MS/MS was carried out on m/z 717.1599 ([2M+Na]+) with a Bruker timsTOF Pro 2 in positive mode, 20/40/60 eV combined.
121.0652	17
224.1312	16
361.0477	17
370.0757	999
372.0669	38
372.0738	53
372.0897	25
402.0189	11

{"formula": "C14H21NO5S2", "smiles": "COc1cc(C)c(S(=O)(=O)NC2CCCS(=O)(=O)C2)c(C)c1"}
